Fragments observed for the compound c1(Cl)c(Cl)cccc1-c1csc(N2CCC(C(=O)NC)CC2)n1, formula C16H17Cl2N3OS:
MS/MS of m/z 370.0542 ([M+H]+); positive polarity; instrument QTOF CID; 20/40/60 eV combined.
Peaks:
5 to 30%:
167.9802, 282.9859 [C12H9Cl2N2S+], 339.0122 [C15H13Cl2N2OS+]
over 30%:
256.9705 [C10H7Cl2N2S+], 311.0173 [C14H13Cl2N2S+], 370.0553 [C16H18Cl2N3OS+]
Ion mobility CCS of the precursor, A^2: 184.5
